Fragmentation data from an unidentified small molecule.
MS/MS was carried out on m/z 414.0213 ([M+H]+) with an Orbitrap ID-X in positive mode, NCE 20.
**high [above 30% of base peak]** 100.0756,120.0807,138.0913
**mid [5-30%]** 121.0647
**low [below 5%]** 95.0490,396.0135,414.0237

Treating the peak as [M+H]+ leaves a neutral of 414.0213 - 1.0073 = 413.0140 Da.
The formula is C16H17BrClN3O3 (-0.4 ppm, RDBE 9).
Working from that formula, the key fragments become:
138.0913 C8H12NO+, loss of C8H6BrClN2O2
121.0647 C8H9O+, loss of C8H9BrClN3O2
120.0807 C8H10N+, loss of C8H8BrClN2O3
100.0756 C5H10NO+, loss of C11H8BrClN2O2
95.0490 C6H7O+, loss of C10H11BrClN3O2
Fragment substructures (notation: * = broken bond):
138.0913 *CC(=O)CC1NCCCC1*
100.0756 *C1NCCCC1O
NPClassifier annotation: Alkaloids / Anthranilic acid alkaloids
The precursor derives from Halofuginone (C16H17BrClN3O3), SMILES O=C(CC1NCCCC1O)Cn1cnc2cc(Br)c(Cl)cc2c1=O.
